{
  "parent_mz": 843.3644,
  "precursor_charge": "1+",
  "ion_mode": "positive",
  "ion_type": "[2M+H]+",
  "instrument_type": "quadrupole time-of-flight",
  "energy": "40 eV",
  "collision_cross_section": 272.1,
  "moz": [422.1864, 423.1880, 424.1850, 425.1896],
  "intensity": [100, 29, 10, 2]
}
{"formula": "C19H27N5O4S"}
